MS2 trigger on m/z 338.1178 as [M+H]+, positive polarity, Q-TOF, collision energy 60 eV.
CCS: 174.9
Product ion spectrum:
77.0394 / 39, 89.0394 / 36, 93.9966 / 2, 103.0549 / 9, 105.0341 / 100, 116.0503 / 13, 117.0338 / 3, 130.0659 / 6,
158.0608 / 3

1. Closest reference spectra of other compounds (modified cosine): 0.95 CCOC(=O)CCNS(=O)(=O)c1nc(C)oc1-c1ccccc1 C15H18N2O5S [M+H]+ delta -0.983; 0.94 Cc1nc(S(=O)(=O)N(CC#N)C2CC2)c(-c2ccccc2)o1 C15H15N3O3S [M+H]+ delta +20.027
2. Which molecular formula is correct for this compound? C15H19N3O4S
3. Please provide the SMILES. CNC(=O)CCN(C)S(=O)(=O)c1nc(C)oc1-c1ccccc1
